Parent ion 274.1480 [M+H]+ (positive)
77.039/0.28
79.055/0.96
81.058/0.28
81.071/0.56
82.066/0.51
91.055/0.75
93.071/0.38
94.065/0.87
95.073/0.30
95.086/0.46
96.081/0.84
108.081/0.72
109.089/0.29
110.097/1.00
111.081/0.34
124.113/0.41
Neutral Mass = 273.1399
Candidate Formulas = C13H23NO3S (+3.1 ppm), C10H22ClF2N3O (-4.5 ppm), C11H20FN5S (-5.9 ppm), C14H16FN5 (+6.4 ppm), C10H21F2NO5 (+7.1 ppm); 9 CHNOPSFCl formulas within 10 ppm
Formula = C13H23NO3S
Fragments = 110.097 C7H12N+, 108.081 C7H10N+, 96.081 C6H10N+, 94.065 C6H8N+, 91.055 C7H7+, 82.066 C5H8N+, 81.071 C6H9+, 79.055 C6H7+
Name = rac-(3aR,6aS)-1-cyclobutylmethanesulfonyl-3,3-dimethyl-hexahydro-1H-furo[3,4-b]pyrrole
Smiles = O=S(=O)(CC1CCC1)N1CC(C)(C)C2COCC21
Instrument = Bruker timsTOF Pro 2
Collision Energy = 60 eV
